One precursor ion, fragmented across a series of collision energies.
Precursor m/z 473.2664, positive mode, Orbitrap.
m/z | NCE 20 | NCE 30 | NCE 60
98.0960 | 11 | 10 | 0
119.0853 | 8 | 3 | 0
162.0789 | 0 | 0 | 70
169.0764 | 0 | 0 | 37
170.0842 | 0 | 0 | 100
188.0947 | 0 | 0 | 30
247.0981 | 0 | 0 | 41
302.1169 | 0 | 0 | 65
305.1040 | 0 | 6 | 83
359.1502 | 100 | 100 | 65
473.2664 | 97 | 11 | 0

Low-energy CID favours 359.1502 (C21H19N4O2+), whereas high-energy CID favours 170.0842 (C11H10N2+).
ADDUCT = [M+H]+
FRAGMENTS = 359.1502 C21H19N4O2+; 305.1040 C17H13N4O2+; 247.0981 C15H11N4+; 170.0842 C11H10N2+; 169.0764 C11H9N2+; 162.0789 C9H10N2O+; 98.0960 C6H12N+
FORMULA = C27H32N6O2
SMILES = c1ccc2cc(-c3nc4cc(C(=O)N5CC(N)CCC5C)cc(OC)c4n3C)n(CC3CC3)c2n1
